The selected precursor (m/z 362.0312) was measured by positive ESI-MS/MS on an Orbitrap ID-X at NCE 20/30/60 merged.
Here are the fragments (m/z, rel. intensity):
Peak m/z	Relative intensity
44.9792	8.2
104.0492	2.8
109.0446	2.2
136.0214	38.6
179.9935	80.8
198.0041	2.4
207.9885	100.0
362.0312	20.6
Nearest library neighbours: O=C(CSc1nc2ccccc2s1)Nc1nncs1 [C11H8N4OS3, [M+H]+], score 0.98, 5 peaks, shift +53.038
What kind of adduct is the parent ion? [M+H]+
What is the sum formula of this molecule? C17H12FNO3S2
Informative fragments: 109.0446 = fluorobenzyl
Top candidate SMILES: O=C(CSc1nc2ccccc2s1)OCC(=O)c1ccc(F)cc1
